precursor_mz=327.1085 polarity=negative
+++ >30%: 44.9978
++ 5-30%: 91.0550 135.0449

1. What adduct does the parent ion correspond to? [M+HCOO]-
2. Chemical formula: C14H18O6
3. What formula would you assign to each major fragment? 135.0449 C8H7O2-; 91.0550 C7H7-; 44.9978 CHO2-
4. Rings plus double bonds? 6
5. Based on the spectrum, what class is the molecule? Carbohydrates and carbohydrate conjugates
6. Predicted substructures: ester; alcohol; glycoside; benzene ring
7. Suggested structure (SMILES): CC1OC(OC(=O)Cc2ccccc2)C(O)C(O)C1O
8. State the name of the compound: Phenylacetyl 6-deoxy-alpha-L-talopyranoside
9. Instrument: Orbitrap ID-X
10. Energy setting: NCE 20%
